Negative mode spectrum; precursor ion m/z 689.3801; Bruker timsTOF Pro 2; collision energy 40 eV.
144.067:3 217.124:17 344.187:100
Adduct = [2M-H]-
Neutral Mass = 345.1940
Formula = C20H27NO4
Rdbe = 8
Groups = carboxylic acid; amide; benzene ring; morpholine
Name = 2-{4-[2-(4-phenylcyclohexyl)acetyl]morpholin-2-yl}acetic acid
Smiles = O=C(O)CC1CN(C(=O)CC2CCC(c3ccccc3)CC2)CCO1
